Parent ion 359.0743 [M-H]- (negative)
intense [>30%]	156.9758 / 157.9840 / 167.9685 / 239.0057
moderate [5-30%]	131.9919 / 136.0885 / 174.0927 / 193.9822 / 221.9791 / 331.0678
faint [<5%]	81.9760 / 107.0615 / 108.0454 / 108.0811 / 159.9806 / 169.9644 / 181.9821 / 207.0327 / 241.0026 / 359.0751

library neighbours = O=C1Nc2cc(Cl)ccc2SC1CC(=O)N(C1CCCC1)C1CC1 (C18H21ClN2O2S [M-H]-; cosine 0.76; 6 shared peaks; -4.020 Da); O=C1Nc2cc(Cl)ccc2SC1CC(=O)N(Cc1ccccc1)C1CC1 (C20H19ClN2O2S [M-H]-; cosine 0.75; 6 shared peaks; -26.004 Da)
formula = C17H17ClN4OS
fragments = 331.0678 C17H16ClN2OS-; 239.0057 C10H8ClN2OS-; 167.9685 C7H3ClNS-
neutral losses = N2 (nitrogen) to 331.0678
rdbe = 11
name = N-{2-[3-(but-3-yn-1-yl)-3H-diazirin-3-yl]ethyl}-3-(5-chloro-1,3-benzothiazol-2-yl)propanamide
smiles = C#CCCC1(CCNC(=O)CCc2nc3cc(Cl)ccc3s2)N=N1
instrument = Bruker timsTOF Pro 2
collision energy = stepped 20/40/60 eV
ccs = 181.9
